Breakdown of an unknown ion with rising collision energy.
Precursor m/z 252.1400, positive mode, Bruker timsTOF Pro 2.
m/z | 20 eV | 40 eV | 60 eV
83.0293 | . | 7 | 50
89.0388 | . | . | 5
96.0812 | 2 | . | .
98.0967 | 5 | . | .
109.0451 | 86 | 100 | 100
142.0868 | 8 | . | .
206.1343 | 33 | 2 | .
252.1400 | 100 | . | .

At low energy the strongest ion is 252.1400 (C14H19FNO2+), but at high energy 109.0451 (C7H6F+) outgrows it.
adduct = [M+H]+
fragments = 206.1343 C13H17FN+; 109.0451 C7H6F+
formula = C14H18FNO2
smiles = c1(F)ccccc1CN1CCC(C)CC1C(=O)O
